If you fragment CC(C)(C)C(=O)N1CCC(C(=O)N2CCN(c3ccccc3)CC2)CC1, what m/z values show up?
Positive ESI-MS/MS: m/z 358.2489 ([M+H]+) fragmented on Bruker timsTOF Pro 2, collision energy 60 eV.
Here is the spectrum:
120.081   100%
84.081   91%
112.076   69%
163.123   60%
82.065   41%
94.065   38%
118.066   12%
77.039   11%
93.057   6%
106.066   5%
80.051   5%
104.050   5%
68.050   3%
161.110   3%
91.054   3%
146.095   2%
CCS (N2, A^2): 188.3
